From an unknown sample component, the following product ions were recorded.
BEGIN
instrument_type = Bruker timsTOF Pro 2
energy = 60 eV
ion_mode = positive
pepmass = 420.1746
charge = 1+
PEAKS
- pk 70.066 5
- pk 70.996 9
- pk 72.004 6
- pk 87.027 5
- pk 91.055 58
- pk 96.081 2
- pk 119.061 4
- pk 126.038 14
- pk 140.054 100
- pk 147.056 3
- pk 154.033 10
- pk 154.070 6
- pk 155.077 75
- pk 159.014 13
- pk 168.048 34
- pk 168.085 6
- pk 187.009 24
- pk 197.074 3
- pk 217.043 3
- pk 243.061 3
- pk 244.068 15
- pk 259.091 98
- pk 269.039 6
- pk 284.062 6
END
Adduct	[M+H]+
Neutral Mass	419.1667
Precursor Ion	C24H26N3O2S+
Fragments	259.091 C14H15N2OS+; 244.068 C13H12N2OS+; 168.048 C8H10NOS+; 140.054 C7H10NS+; 91.055 C7H7+
Diagnostic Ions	91.055 = benzyl/tropylium
Formula	C24H25N3O2S
Rdbe	14
Groups	amide; lactam; benzene ring; thiazole
Smiles	N1(Cc2ccccc2)C(=O)CCN(C(=O)c2sc(C(C)C)nc2C)c2ccccc21
